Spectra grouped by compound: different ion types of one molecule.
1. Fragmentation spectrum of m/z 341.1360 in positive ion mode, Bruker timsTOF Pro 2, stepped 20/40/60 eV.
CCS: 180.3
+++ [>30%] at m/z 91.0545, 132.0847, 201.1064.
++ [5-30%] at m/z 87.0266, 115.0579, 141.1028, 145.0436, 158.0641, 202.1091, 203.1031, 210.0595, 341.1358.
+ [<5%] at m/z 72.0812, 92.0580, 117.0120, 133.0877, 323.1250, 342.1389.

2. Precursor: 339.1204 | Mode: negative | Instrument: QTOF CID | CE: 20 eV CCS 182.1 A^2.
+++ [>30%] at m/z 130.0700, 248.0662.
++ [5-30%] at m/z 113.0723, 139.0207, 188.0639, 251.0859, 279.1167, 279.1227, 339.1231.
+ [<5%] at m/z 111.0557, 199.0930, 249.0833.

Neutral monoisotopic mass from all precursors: 340.1287 from 341.1360 as [M+H]+, 340.1277 from 339.1204 as [M-H]-.
1. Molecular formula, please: C16H24N2O2S2
2. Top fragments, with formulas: from the [M+H]+ precursor, 201.1064 C9H17N2OS+; 141.1028 C7H13N2O+; 132.0847 C6H14NS+; 91.0545 C7H7+; 87.0266 C4H7S+
3. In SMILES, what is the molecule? c1ccccc1CS(=O)CCNC(=O)N1CCSC(C)(C)C1
4. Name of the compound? 2,2-dimethyl-N-(2-phenylmethanesulfinylethyl)thiomorpholine-4-carboxamide
